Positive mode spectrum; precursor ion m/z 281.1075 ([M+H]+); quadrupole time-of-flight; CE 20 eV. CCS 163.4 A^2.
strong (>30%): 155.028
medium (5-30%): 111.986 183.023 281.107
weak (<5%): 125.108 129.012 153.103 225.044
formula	C12H16N4O2S
smiles	CC(NC(=O)c1cscn1)c1nc(C(C)(C)C)no1
name	N-[1-(3-tert-butyl-1,2,4-oxadiazol-5-yl)ethyl]-1,3-thiazole-4-carboxamide
